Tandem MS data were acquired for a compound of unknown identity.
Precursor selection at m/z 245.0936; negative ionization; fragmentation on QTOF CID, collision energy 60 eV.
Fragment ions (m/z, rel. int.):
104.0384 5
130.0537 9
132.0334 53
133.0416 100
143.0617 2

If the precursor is [M-H]-, then M = 245.0936 + 1.0073 = 246.1009 Da.
Within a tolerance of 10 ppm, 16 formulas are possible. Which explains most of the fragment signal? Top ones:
C13H14N2O3 +1.8 ppm, 100%
C11H19O4P -5.0 ppm, 95%
C9H18F3O2P +5.0 ppm, 95%
C7H15N6O2P +6.0 ppm, 100%
C11H11FN6 -8.3 ppm, 100%
Candidates C13H14N2O3 and C11H11FN6 share identical fragment coverage; final call C13H14N2O3 (+1.8 ppm, RDBE 8).
Fragment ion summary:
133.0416 C7H5N2O-, loss of C6H8O2
132.0334 C7H4N2O-, loss of C6H9O2
130.0537 C8H6N2-, loss of C5H7O3
104.0384 C6H4N2-, loss of C7H9O3
Note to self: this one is C1(n2c(=O)[nH]c3cc(C(=O)O)ccc32)CCCC1, C13H14N2O3.
